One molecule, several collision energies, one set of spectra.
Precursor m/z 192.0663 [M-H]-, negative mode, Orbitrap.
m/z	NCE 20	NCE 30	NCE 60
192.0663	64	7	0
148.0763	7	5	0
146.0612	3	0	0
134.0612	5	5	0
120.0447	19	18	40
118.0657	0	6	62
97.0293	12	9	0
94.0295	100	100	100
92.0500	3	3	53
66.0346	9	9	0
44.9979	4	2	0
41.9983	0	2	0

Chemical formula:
C10H11NO3
Report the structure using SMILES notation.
O=C(O)c1ccnc(C2CCCO2)c1
Compound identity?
2-(Oxolan-2-yl)pyridine-4-carboxylic acid
